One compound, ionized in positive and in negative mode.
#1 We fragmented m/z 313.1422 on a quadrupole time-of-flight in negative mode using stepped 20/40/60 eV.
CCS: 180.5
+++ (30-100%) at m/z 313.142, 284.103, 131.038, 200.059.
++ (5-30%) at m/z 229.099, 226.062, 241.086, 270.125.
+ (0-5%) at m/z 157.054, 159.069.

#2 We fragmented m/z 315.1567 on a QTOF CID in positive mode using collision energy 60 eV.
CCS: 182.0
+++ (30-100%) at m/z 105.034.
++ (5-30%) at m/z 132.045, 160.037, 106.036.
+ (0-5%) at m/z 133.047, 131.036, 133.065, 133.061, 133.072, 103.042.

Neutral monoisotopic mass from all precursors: 314.1495 from 313.1422 as [M-H]-, 314.1494 from 315.1567 as [M+H]+.
Determine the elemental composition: C15H18N6O2
Determine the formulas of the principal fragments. from the [M+H]+ precursor, 160.037 C9H6NO2+, 132.045 C8H6NO+
Deduced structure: CCOc1ccc2cc(C(=O)NC(C)c3nnnn3C)[nH]c2c1
